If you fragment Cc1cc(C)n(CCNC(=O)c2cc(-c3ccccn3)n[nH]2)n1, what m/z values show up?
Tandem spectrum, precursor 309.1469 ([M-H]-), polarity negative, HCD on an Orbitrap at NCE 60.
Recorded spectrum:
> 30 %: m/z 95.0608
5–30 %: m/z 40.0187 / 103.0295 / 144.0559 / 183.0666
≤ 5 %: m/z 41.9980 / 65.0138 / 169.0510 / 213.0771
